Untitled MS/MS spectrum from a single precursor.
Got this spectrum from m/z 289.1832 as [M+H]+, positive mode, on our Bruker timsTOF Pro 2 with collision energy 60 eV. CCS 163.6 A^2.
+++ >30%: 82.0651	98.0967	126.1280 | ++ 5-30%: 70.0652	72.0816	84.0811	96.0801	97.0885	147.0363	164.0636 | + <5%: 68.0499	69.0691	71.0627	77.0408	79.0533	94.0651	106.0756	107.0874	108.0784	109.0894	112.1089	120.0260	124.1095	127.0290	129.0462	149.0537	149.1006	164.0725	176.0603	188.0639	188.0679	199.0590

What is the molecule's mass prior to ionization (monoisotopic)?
288.1750
What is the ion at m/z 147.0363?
C8H4FN2+
Deduce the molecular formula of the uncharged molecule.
C16H21FN4
What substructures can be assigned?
tertiary amine, aniline nitrogen, benzene ring, piperidine, pyrimidine, aryl fluoride
Structure, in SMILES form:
c12c(F)cccc1ncnc2NCC1CCN(CC)CC1
